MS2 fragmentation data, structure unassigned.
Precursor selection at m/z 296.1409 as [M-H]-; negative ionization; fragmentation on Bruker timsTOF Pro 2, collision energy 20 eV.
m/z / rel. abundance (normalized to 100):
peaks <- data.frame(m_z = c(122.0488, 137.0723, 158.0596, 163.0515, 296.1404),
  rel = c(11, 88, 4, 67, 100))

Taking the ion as [M-H]-, the neutral mass is 296.1409 + 1.0073 = 297.1482 Da.
We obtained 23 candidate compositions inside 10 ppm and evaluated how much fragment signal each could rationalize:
C17H19N3O2 +1.5 ppm, 98%
C14H20FN3O3 -2.3 ppm, 98%
C12H20ClN7 +4.4 ppm, 60%
C12H19F4N3O +5.9 ppm, 60%
C14H23N3O2S -9.8 ppm, 98%
Equal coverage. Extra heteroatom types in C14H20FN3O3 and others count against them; C17H19N3O2 stands (+1.5 ppm, RDBE 10).
Sub-formulas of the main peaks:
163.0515 C8H7N2O2-, loss of C9H11N
158.0596 C10H8NO-, loss of C7H10N2O
137.0723 C7H9N2O-, loss of C10H9NO
122.0488 C6H6N2O-, loss of C11H12NO
Output: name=N-(1,4-dimethyl-6-oxo-1,6-dihydropyridin-3-yl)-1,2,3,4-tetrahydroisoquinoline-2-carboxamide; formula=C17H19N3O2; smiles=Cc1cc(=O)n(C)cc1NC(=O)N1CCc2ccccc2C1
